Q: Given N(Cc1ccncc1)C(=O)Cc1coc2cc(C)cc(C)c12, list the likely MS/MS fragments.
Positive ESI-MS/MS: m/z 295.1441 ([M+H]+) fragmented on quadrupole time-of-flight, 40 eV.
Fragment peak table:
weak: 92.0498 [C6H6N+] 161.0962 [C11H13O+]
medium: 80.0500 [C5H6N+] 93.0577 [C6H7N+] 107.0608 [C6H7N2+] 133.1014 [C10H13+] 159.0813 [C11H11O+]
strong: 135.0559 [C7H7N2O+]
